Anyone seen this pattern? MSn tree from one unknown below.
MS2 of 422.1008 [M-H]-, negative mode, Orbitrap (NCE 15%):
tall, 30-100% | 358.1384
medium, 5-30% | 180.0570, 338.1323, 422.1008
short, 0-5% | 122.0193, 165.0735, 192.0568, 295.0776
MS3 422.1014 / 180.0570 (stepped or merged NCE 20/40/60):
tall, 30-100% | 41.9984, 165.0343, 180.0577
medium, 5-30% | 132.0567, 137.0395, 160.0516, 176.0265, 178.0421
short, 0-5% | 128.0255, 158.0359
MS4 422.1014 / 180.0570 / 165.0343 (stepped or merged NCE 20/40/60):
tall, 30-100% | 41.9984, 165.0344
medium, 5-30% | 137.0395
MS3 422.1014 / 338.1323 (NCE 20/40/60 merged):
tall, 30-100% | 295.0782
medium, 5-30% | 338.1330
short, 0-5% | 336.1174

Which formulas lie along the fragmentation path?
C19H21FN3O3S2-, minus FHO2S gives C19H20N3OS-
formula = C19H22FN3O3S2
smiles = Fc1cc2c(cc1NC(=O)Cc1ccc(SC(C)C)cc1)N(C)S(=O)(=O)N2C
